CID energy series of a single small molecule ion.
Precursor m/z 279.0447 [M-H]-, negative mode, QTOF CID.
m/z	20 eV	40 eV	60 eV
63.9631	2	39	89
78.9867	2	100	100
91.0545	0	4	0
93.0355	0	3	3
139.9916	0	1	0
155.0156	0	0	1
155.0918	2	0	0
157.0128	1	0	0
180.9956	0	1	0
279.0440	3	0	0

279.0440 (C12H11N2O4S-) is most intense at low collision energy but is overtaken by 78.9867 (CH3O2S-) at high collision energy.
{"fragments": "78.9867 CH3O2S-, 63.9631 O2S-", "formula": "C12H12N2O4S", "smiles": "n1oc(NC(=O)CS(=O)(=O)c2ccccc2)cc1C"}
